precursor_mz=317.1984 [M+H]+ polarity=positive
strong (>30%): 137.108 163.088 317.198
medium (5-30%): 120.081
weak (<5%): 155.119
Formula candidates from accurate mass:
C17H24N4O2 (+3.8 ppm), C17H32OS2 (+5.3 ppm), C12H22F2N8 (-7.7 ppm), C12H24F4N4O (+7.9 ppm), C16H28O6 (+8.0 ppm); 19 CHNOPSFCl formulas within 10 ppm
What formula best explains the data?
C17H24N4O2
Composition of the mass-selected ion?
C17H25N4O2+
Contained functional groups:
lactam, urea, pyridine
In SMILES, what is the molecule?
Cc1ccc(CNC(=O)NCC2CC(=O)N(C3CC3)C2)nc1C
Which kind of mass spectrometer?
Bruker timsTOF Pro 2
Collision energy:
20 eV
CCS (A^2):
168.7
